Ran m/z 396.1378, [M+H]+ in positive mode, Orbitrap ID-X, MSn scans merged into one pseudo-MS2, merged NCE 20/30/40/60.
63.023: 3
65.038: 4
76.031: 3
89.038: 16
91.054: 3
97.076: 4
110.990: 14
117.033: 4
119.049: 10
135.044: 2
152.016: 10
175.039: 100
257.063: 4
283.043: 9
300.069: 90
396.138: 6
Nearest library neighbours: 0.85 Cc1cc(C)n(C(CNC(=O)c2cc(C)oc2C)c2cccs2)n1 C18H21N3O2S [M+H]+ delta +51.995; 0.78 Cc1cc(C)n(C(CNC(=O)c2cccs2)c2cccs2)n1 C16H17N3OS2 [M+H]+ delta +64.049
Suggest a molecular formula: C21H21N3O3S
Formula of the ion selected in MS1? C21H22N3O3S+
Which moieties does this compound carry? amide, methoxy, benzene ring, furan, thiophene, pyrazole
Which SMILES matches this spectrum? COc1cccc2cc(C(=O)NCC(c3ccsc3)n3nc(C)cc3C)oc12
